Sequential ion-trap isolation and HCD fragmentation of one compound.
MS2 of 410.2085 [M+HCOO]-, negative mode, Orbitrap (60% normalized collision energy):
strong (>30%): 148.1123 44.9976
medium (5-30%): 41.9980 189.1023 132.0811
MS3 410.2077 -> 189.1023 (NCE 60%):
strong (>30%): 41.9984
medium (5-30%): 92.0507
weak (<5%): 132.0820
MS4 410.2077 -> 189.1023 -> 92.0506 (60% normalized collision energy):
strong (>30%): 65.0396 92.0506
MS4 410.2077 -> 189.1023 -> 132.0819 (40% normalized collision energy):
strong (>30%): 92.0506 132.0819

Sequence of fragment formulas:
C23H28N3O4- -(C12H15NO3)-> C11H13N2O- -(C5H7NO)-> C6H6N-
C23H28N3O4- -(C12H15NO3)-> C11H13N2O- -(C2H3NO)-> C9H10N-
What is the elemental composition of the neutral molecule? C22H27N3O2
Putative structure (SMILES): c1cccc(N2CC(CNC(=O)Nc3ccc(C(C)(C)C)cc3)CC2=O)c1
